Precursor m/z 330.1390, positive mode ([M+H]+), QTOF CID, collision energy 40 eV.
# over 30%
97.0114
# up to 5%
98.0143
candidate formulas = C11H22F2N3O4P (+0.4 ppm), C16H19N5OS (+2.1 ppm), C11H25FN3O3PS (-6.4 ppm), C18H20ClN3O (+6.8 ppm); 45 CHNOPSFCl formulas within 10 ppm
formula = C16H19N5OS
precursor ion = C16H20N5OS+
smiles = CN(C)CCN(Cc1cccs1)C(=O)c1ccc2nncn2c1
